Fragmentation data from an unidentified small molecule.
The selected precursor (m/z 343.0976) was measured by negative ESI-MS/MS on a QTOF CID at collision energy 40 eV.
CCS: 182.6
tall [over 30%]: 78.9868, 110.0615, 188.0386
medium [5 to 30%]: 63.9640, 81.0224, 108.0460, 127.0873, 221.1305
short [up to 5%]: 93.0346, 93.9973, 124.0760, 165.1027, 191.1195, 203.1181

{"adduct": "[M-H]-", "formula": "C14H20N2O6S", "smiles": "Cc1oc(CNC(=O)C2CCCCN2S(C)(=O)=O)cc1C(=O)O"}
